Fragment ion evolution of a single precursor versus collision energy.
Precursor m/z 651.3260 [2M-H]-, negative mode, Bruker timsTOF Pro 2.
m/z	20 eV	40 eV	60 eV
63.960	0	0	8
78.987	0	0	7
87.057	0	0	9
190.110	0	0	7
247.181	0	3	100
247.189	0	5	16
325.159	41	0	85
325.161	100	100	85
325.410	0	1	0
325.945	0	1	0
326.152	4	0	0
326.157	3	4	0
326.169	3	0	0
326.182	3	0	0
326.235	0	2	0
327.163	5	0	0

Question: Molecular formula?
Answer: C16H26N2O3S
Question: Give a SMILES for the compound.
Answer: Cc1ccccc1C(CC(C)C)NC(=O)C(C)NS(C)(=O)=O
